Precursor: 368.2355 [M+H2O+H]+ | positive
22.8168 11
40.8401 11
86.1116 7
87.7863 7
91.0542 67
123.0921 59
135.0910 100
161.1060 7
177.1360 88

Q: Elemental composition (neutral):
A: C19H28FN3O2
Q: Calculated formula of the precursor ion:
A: C19H31FN3O3+
Q: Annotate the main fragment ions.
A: 161.1060 C10H13N2+, 135.0910 C8H11N2+, 123.0921 C7H11N2+
Q: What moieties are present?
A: amide, imidazole
Q: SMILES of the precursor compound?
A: CC1(C)CN(C(=O)C2(CF)CCOCC2)C1c1nccn1CC1CC1
Q: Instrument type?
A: Bruker timsTOF Pro 2
Q: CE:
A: 60 eV
Q: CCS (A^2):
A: 188.9
